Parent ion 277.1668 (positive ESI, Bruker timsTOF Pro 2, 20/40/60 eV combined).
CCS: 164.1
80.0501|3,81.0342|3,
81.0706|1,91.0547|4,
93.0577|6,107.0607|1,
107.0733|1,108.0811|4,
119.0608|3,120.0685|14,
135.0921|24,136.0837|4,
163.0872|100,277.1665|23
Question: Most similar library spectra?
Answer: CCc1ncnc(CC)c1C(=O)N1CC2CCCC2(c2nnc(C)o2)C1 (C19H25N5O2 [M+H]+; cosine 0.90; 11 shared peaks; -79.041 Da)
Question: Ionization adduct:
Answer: [M+H]+
Question: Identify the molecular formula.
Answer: C14H20N4O2
Question: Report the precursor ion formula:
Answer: C14H21N4O2+
Question: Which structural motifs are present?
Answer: amide, lactam, pyrimidine
Question: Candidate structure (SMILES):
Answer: CCc1ncnc(CC)c1C(=O)NCC1CNC(=O)C1
